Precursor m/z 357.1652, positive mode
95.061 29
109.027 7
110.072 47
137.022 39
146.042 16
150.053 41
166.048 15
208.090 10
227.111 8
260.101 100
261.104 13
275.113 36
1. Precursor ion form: [M+H]+
2. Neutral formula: C15H19F3N6O
3. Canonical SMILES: CCc1nc(CN2CCC(c3nc(C4CC4)no3)(C(F)(F)F)C2)n[nH]1
4. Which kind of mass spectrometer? Bruker timsTOF Pro 2
5. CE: 40 eV
6. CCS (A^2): 179.3
